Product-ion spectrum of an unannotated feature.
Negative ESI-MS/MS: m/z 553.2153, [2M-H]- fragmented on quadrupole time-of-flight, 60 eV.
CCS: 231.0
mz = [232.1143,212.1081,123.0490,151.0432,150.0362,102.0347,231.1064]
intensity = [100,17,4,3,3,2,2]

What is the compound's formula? C15H16FNO3. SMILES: O=C(O)Cc1ccc(NC(=O)C2CC=CCC2)cc1F.
